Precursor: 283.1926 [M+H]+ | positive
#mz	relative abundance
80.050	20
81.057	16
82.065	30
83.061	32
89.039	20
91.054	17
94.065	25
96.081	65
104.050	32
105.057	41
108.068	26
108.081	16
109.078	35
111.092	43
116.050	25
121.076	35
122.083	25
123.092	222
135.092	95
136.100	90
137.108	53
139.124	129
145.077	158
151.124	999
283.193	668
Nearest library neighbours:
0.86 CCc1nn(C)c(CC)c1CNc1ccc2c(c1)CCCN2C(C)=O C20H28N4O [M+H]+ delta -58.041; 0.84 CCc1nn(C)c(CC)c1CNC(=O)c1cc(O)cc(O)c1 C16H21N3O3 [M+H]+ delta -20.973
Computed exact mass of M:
282.1844
Which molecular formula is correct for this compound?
C17H22N4
Annotate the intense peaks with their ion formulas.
151.124 C9H15N2+, 145.077 C9H9N2+, 139.124 C8H15N2+, 137.108 C8H13N2+, 136.100 C8H12N2+, 135.092 C8H11N2+, 123.092 C7H11N2+, 111.092 C6H11N2+
Which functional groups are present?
aniline nitrogen, nitrile, benzene ring, pyrazole
Structure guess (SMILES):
CCc1nn(C)c(CC)c1CNc1ccc(CC#N)cc1
Which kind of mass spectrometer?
Bruker timsTOF Pro 2
Collision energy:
20/40/60 eV combined
CCS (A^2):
170.4
